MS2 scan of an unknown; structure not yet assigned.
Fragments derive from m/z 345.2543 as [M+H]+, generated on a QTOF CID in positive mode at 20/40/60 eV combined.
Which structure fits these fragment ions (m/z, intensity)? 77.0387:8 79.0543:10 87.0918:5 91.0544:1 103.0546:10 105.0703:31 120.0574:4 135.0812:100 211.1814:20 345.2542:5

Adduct [M+H]+ -> M = 345.2543 - 1.0073 = 344.2470 Da
With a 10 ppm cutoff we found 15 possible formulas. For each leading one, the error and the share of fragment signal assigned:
C21H32N2O2 +1.9 ppm, 100%
C16H33ClN6 +4.4 ppm, 60%
C14H29FN8O +6.4 ppm, 95%
C17H28N8 +9.7 ppm, 35%
C26H32 -9.8 ppm, 32%
We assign C21H32N2O2, which fits the MS/MS peaks best (+1.9 ppm; RDBE = 7).
Key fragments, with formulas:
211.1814 C12H23N2O+, loss of C9H10O
135.0812 C9H11O+, loss of C12H22N2O
120.0574 C8H8O+, loss of C13H25N2O
105.0703 C8H9+, loss of C13H24N2O2
103.0546 C8H7+, loss of C13H26N2O2
87.0918 C4H11N2+, loss of C17H22O2
79.0543 C6H7+, loss of C15H26N2O2
77.0387 C6H5+, loss of C15H28N2O2; phenyl
Everything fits COc1ccccc1C(C)N1CCN(C(=O)CC(C)(C)C2CC2)CC1, a C21H32N2O2 molecule.
